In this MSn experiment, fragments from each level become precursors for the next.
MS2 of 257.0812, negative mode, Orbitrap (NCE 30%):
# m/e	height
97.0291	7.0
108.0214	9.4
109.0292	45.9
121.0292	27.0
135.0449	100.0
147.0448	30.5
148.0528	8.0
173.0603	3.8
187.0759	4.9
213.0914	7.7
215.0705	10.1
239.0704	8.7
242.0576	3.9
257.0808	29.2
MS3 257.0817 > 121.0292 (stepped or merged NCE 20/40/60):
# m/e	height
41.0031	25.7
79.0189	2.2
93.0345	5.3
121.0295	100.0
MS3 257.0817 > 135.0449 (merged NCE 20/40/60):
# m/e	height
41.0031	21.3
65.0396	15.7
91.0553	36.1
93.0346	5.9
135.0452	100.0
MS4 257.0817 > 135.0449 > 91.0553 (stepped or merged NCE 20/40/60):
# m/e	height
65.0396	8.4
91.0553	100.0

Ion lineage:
C15H13O4- -(C8H8O2)-> C7H5O2-
C15H13O4- -(C7H6O2)-> C8H7O2- -(CO2)-> C7H7-
What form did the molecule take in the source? [M-H]-
What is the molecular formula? C15H14O4
Structure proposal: Oc1ccc(C2COc3cc(O)ccc3C2)c(O)c1
Annotated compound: Demethylvestitol, (R)-
Producer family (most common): Fabaceae
